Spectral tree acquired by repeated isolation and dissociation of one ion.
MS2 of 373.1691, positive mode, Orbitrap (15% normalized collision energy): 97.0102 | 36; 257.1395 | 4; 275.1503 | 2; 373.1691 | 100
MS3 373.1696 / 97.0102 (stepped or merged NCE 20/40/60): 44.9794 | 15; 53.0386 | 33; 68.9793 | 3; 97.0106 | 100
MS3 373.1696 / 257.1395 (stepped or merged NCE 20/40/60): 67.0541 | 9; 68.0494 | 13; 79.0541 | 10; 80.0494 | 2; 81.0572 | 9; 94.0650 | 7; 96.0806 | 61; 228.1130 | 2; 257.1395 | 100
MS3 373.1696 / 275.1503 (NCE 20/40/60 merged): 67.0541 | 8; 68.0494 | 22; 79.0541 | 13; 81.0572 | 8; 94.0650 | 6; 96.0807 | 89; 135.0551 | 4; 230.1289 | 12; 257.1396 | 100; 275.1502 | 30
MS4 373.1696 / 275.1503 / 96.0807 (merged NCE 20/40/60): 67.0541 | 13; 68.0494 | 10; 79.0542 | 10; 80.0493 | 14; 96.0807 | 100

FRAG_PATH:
C19H25N4O2S+, minus C14H20N4O2 gives C5H5S+
C19H25N4O2S+, minus C5H8OS gives C14H17N4O+
C19H25N4O2S+, minus C5H6S gives C14H19N4O2+, minus C8H9N3O2 gives C6H10N+
Question: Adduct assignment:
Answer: [M+H]+
Question: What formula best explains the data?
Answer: C19H24N4O2S
Question: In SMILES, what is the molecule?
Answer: O=C(NCC1CCN(Cc2cccs2)CC1)c1cc(=O)[nH]c(C2CC2)n1
